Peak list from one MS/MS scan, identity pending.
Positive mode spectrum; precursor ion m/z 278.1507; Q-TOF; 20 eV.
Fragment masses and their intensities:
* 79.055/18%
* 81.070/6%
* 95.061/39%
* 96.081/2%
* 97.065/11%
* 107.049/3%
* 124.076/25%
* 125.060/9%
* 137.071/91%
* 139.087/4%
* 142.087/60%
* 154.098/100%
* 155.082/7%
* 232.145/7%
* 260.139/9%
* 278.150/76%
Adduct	[M+H]+
Precursor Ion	C14H20N3O3+
Fragments	154.098 C7H12N3O+, 142.087 C7H12NO2+, 137.071 C7H9N2O+
Formula	C14H19N3O3
Name	rac-(1R,2R,4S,5S)-4-[3-(1-methyl-1H-pyrazol-4-yl)propanamido]bicyclo[3.1.0]hexane-2-carboxylic acid
Smiles	Cn1cc(CCC(=O)NC2CC(C(=O)O)C3CC23)cn1
